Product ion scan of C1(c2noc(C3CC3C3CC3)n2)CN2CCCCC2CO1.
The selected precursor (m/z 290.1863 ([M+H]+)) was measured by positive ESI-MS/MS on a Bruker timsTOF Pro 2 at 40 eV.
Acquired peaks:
strong (>30%): 110.0972 140.1078
medium (5-30%): 112.1129 182.1297 165.1032
weak (<5%): 82.0655 138.0922 81.0703
